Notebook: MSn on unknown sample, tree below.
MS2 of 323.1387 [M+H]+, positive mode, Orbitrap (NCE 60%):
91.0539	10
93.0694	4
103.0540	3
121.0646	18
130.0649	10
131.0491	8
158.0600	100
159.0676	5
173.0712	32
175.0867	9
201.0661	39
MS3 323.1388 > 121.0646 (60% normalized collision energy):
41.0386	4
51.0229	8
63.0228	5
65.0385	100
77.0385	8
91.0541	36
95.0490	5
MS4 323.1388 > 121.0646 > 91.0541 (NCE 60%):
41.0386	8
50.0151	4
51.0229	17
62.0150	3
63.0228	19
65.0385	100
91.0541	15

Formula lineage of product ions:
C19H19N2O3+ -(C11H10N2O2)-> C8H9O+ -(CH2O)-> C7H7+
Formula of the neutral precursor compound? C19H18N2O3. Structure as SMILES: COc1ccccc1CC(=O)NCc1ccc(-c2ccco2)nc1.
